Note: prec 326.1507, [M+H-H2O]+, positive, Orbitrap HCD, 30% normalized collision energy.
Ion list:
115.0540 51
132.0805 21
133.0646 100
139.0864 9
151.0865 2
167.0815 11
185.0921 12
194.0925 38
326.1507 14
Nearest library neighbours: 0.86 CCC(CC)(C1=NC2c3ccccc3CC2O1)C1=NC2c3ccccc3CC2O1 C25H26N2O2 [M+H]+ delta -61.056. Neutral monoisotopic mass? 343.1532. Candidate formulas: C13H24F3N3O2S (-0.4 ppm), C9H23FN7O4P (+2.0 ppm), C18H21N3O4 (+2.3 ppm); 25 CHNOPSFCl formulas within 5 ppm. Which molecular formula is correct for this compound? C18H21N3O4. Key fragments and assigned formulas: 194.0925 C9H12N3O2+; 167.0815 C8H11N2O2+; 133.0646 C9H9O+; 132.0805 C9H10N+; 115.0540 C9H7+. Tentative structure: O=C(CN1C(=O)NC2(CCCC2)C1=O)NC1c2ccccc2CC1O.
